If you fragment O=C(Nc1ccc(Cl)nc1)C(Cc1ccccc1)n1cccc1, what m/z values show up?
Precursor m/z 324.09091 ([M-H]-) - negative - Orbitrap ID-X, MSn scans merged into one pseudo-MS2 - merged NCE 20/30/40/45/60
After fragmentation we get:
# mz	Int.	ion
41.00309	3
41.99834	3	CNO-
65.99843	3
66.03436	10	C4H4N-
117.00939	7	C6HN2O-
127.00677	47	C5H4ClN2-
151.00672	5	C7H4ClN2-
152.98601	8	C6H2ClN2O-
165.99375	2	C7H3ClN2O-
179.00172	3	C8H4ClN2O-
257.04844	100	C14H10ClN2O-
324.09048	11	C18H15ClN3O-
